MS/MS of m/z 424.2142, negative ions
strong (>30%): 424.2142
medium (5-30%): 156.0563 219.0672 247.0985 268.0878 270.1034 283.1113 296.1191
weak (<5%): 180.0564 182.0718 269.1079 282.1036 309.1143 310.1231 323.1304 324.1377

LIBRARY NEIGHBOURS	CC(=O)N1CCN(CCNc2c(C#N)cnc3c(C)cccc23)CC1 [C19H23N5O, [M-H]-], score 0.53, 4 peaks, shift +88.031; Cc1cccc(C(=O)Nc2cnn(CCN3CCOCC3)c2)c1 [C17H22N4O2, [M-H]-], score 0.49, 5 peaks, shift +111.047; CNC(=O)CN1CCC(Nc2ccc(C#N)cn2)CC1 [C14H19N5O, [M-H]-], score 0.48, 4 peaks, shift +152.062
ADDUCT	[M-H]-
CANDIDATE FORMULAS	C26H27N5O (-0.2 ppm), C12H30F3N7O6 (+1.2 ppm), C18H31N7O3S (+1.3 ppm), C22H35NO5S (-5.0 ppm); 38 CHNOPSFCl formulas within 5 ppm
FORMULA	C26H27N5O
SMILES	Cc1c(Cc2ccccc2)c(NCCN2CCOCC2)n2c(nc3ccccc32)c1C#N
INSTRUMENT	Orbitrap ID-X
COLLISION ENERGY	stepped or merged NCE 20/60
